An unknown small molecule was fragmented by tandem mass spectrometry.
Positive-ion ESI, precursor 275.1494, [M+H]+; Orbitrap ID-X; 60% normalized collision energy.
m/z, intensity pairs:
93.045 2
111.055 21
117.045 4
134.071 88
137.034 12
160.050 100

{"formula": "C14H18N4O2", "rdbe": "8", "groups": "urea, pyridine, imidazole", "smiles": "CC1(NC(=O)Nc2ccn3ccnc3c2)CCCOC1"}
